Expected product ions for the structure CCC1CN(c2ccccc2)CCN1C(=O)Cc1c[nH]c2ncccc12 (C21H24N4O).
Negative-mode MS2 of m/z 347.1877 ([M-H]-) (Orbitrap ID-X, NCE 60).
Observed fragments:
106.0657;100 | 147.0558;36 | 131.0611;32
